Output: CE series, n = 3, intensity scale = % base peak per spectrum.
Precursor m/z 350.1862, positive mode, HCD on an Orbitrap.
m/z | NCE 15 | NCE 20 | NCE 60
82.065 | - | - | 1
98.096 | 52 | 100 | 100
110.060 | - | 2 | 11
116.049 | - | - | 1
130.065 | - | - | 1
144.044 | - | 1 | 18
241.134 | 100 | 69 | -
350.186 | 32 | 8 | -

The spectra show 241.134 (C15H17N2O+) as the strongest signal at low energy, with 98.096 (C6H12N+) taking its place at high energy.
State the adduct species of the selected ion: [M+H]+. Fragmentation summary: 241.134 C15H17N2O+, 144.044 C9H6NO+, 110.060 C6H8NO+, 98.096 C6H12N+. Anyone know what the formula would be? C21H23N3O2. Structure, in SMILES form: Cc1cc(OCC2CCN(C(=O)c3cc4ccccc4[nH]3)CC2)ccn1.
